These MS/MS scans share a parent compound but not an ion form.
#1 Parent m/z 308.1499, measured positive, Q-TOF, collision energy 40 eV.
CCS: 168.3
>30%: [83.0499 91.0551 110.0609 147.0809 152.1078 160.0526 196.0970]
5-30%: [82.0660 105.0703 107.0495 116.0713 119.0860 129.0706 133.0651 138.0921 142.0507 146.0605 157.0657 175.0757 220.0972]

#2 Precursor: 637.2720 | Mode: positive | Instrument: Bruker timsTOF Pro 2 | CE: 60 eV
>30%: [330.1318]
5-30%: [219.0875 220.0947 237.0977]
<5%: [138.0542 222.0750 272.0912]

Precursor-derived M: 307.1426 from 308.1499 as [M+H]+, 307.1414 from 637.2720 as [2M+Na]+.
- Which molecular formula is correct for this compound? C16H21NO5
- Assign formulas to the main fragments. from the [M+H]+ precursor, 196.0970 C10H14NO3+; 160.0526 C10H8O2+; 152.1078 C9H14NO+; 147.0809 C10H11O+; 110.0609 C6H8NO+
- Can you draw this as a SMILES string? CC1(C(=O)O)CN(C(=O)C(Oc2ccccc2)C(C)(C)O)C1
